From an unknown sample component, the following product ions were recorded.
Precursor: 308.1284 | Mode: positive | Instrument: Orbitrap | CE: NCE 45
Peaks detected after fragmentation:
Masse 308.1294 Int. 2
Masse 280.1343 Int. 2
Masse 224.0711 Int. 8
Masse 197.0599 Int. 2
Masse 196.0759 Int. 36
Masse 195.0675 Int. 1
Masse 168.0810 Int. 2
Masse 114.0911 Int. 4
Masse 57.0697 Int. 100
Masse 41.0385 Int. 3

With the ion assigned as [M+H]+, the free molecule has mass 308.1284 - 1.0073 = 307.1211.
18 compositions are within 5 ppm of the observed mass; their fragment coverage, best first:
C19H17NO3 +0.9 ppm, 100%
C11H19ClFN5O2 0.0 ppm, 99%
C10H19FN5O3P +0.6 ppm, 99%
C11H21N3O5S +3.0 ppm, 99%
With C19H17NO3, the peak at m/z 280.1343 becomes C18H18NO2+; with C11H21N3O5S it stays unassigned.
C19H17NO3 (+0.9 ppm, RDBE 12) gives the best fit to the product ions.
Annotated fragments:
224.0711 C14H10NO2+, loss of C5H8O
196.0759 C13H10NO+, loss of C6H8O2
57.0697 C4H9+, loss of C15H9NO3; butyl cation
What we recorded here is Propanamide, N-(9,10-dihydro-9,10-dioxo-2-phenanthrenyl)-2,2-dimethyl-, with formula C19H17NO3 and SMILES CC(C)(C)C(=O)Nc1ccc2c(c1)C(=O)C(=O)c1ccccc1-2.
